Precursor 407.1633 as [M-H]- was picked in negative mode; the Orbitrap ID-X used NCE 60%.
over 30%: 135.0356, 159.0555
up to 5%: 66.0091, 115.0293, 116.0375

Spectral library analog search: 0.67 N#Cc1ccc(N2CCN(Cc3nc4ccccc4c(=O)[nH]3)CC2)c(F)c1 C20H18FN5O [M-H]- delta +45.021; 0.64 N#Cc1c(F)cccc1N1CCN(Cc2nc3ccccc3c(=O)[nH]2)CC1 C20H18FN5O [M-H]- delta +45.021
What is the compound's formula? C21H21FN6O2
Structure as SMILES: c1(Nc2cccc(C(C)=O)c2)nc(Nc2cccc(F)c2)nc(N2CCOCC2)n1
